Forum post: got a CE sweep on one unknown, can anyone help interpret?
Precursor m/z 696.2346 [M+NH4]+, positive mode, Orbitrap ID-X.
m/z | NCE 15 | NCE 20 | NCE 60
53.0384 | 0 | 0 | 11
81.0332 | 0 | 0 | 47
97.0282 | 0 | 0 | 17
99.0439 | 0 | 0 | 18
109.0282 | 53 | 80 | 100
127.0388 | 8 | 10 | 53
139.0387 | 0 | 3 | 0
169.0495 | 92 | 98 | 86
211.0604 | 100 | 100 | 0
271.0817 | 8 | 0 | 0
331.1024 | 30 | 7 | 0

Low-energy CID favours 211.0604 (C10H11O5+), whereas high-energy CID favours 109.0282 (C6H5O2+).
formula: C28H38O19
class: Carbohydrates and carbohydrate conjugates
np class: Carbohydrates > Saccharides > Disaccharides
smiles: CC(=O)OCC1OC(OC2(COC(C)=O)OC(COC(C)=O)C(OC(C)=O)C2OC(C)=O)C(OC(C)=O)C(OC(C)=O)C1OC(C)=O
name: Sucrose octaacetate
reported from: Planchonella vitiensis
